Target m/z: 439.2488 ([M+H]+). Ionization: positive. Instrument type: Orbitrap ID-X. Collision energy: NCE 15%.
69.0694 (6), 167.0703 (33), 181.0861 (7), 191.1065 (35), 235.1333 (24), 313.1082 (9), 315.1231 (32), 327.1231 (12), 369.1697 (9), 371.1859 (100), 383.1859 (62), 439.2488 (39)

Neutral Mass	438.2406
Candidate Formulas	C27H34O5 (+2.1 ppm), C17H32F6N4O2 (-3.2 ppm), C19H38N2O7S (+3.5 ppm); 43 CHNOPSFCl formulas within 5 ppm
Formula	C27H34O5
Diagnostic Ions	69.0694 = prenyl cation
Rdbe	11
Np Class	Shikimates and Phenylpropanoids / Isoflavonoids
Smiles	COc1cc2c(c(OC)c1CC=C(C)C)CC(c1ccc(O)c(CC=C(C)C)c1O)CO2
Name	Licorisoflavan A
Reported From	Glycyrrhiza uralensis, Glycyrrhiza glabra and 1 more
